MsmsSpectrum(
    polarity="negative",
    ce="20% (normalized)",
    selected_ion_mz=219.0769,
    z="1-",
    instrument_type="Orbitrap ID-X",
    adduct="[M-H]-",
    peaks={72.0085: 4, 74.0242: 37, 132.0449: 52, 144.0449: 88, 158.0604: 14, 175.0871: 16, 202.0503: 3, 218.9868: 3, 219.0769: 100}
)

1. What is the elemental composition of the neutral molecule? C11H12N2O3
2. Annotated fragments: 144.0449 C9H6NO-; 132.0449 C8H6NO-; 74.0242 C2H4NO2-
3. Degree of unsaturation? 7
4. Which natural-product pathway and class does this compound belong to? Amino acids and Peptides / Small peptides
5. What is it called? 5-hydroxy-L-tryptophan
6. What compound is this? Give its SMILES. NC(Cc1c[nH]c2ccc(O)cc12)C(=O)O
7. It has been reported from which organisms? Homo sapiens
